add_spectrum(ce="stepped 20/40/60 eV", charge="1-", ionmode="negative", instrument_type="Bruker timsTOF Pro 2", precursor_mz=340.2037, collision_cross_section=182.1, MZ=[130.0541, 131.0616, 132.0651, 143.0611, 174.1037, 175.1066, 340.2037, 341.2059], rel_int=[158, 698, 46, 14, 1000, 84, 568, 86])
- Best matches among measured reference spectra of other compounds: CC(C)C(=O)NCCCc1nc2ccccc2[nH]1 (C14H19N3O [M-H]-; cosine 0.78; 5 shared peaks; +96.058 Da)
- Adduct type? [M-H]-
- Which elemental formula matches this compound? C20H27N3O2
- Major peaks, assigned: 174.1037 C10H12N3-; 131.0616 C8H7N2-; 130.0541 C8H6N2-
- Predicted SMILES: CN(CCc1nc2ccccc2[nH]1)C(=O)C1CCOC2(CCCC2)C1
- Identify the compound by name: N-[2-(1H-1,3-benzodiazol-2-yl)ethyl]-N-methyl-6-oxaspiro[4.5]decane-9-carboxamide
